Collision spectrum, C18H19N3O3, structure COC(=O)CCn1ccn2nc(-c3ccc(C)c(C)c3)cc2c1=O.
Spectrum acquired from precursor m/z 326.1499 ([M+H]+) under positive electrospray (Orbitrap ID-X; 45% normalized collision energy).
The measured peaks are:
over 30%: 240.1134
5 to 30%: 55.0176 / 87.0437 / 109.0393 / 195.0764 / 213.1024 / 225.1018 / 252.1134 / 326.1506
up to 5%: 81.0444 / 197.1074 / 239.1056
